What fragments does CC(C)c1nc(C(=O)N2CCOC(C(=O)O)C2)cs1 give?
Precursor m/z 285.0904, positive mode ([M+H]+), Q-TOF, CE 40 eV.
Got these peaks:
mz <- c(154.033, 126.038, 83.991, 172.044)
intensity <- c(100, 11, 8, 4)
assignment <- c("C7H8NOS+", "C6H8NS+", "C3H2NS+", NA)
